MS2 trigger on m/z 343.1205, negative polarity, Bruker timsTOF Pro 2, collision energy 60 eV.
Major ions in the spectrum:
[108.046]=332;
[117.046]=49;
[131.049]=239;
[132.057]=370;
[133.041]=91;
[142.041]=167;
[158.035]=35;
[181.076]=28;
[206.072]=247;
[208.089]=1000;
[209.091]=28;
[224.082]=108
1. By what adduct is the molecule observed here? [M-H]-
2. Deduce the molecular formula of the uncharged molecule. C20H16N4O2
3. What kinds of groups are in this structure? amide; benzene ring; pyridine; imidazole
4. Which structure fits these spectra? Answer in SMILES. Cc1cc(=O)[nH]cc1C(=O)Nc1nc2ccccc2n1-c1ccccc1
